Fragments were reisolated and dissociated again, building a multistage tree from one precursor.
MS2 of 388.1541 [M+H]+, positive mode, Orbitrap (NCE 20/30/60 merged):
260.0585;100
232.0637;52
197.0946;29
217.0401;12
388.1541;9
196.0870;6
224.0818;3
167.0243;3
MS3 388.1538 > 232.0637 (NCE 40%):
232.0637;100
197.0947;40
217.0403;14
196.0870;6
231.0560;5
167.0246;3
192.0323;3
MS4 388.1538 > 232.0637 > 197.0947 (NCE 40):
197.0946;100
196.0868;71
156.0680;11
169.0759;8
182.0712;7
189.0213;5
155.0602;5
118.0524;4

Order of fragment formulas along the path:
C19H23ClN5O2+ -(C7H12N2O2)-> C12H11ClN3+ -(Cl)-> C12H11N3+
Question: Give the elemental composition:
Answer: C19H22ClN5O2
Question: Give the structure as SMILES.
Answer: Cc1cc(C)nc(Nc2ccc(Cl)c(C(=O)N(C)C3CCN(C)C3=O)c2)n1
